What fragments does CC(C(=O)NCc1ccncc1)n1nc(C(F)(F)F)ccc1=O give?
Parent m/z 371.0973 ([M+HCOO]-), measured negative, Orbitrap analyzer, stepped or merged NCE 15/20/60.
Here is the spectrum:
41.998 4 CNO-
44.998 11
121.040 2
130.010 2
149.009 73
151.030 3
191.043 100
325.091 34 C14H12F3N4O2-
